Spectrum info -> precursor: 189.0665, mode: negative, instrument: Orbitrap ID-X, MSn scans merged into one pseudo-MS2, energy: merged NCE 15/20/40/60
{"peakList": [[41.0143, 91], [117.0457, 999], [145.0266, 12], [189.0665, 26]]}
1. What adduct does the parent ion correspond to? [M-H]-
2. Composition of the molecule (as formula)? C10H10N2O2
3. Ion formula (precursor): C10H9N2O2-
4. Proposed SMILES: O=C(O)CCn1cnc2ccccc21
